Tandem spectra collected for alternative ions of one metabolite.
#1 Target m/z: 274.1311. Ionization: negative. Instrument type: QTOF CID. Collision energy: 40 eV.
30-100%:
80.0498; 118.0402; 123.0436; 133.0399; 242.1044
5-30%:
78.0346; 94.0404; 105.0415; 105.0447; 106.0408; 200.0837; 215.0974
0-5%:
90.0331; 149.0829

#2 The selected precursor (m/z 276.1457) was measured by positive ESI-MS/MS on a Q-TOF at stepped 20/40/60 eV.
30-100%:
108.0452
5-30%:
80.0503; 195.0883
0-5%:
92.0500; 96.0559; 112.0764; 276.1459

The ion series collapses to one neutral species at 275.1384 from 274.1311 as [M-H]-; 275.1384 from 276.1457 as [M+H]+.
{"formula": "C13H17N5O2", "fragments": "from the [M-H]- precursor, 242.1044 C12H12N5O-, 133.0399 C7H5N2O-, 118.0402 C6H4N3-, 105.0447 C6H5N2-, 80.0498 C5H6N-", "name": "4-[(3S,4S)-4-methoxy-1-(1-methyl-1H-pyrrole-2-carbonyl)pyrrolidin-3-yl]-1H-1,2,3-triazole", "smiles": "COC1CN(C(=O)c2cccn2C)CC1c1c[nH]nn1"}
